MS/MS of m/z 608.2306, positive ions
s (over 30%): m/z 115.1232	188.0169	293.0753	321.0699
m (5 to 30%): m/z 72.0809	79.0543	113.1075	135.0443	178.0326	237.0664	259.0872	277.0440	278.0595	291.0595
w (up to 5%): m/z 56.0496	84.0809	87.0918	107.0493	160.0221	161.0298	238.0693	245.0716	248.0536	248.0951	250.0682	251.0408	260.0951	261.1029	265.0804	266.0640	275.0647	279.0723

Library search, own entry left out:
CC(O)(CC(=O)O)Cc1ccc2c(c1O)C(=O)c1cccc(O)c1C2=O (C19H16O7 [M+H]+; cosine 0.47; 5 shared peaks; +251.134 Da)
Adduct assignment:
[M+H]+
From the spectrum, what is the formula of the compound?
C32H32F3N5O2S
Label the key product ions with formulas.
188.0169 C10H6NOS+, 115.1232 C6H15N2+, 113.1075 C6H13N2+, 87.0918 C4H11N2+, 84.0809 C5H10N+, 79.0543 C6H7+, 72.0809 C4H10N+
In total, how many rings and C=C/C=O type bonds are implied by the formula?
18
Structural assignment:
CCN1CCN(Cc2ccc(NC(=O)c3ccc(C)c(NC(=O)c4cncc(-c5cccs5)c4)c3)cc2C(F)(F)F)CC1
Which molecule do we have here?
ALW-II-41-27
Instrument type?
Orbitrap ID-X
Which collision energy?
NCE 60
